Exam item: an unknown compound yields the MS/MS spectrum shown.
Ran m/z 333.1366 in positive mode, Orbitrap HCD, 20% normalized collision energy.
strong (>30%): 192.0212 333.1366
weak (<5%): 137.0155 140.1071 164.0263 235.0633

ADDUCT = [M+H]+
NEUTRAL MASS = 332.1292
PRECURSOR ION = C18H22ClN2O2+
FRAGMENTS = 192.0212 C10H7ClNO+, 164.0263 C9H7ClN+
FORMULA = C18H21ClN2O2
RDBE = 9
GROUPS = tertiary amine, benzene ring, morpholine, aryl chloride
SMILES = Clc1ccc(-c2nc(CN3CCOC4CCCCC43)co2)cc1
